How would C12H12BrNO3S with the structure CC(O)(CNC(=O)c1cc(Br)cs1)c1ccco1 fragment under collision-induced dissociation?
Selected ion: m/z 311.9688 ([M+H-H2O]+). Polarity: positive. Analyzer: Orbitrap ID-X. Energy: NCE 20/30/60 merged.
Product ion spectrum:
peak_list = [(81.9868, 5), (95.0125, 2), (99.9974, 8), (116.9332, 4), (188.9003, 100), (283.9741, 8), (311.9689, 13)]
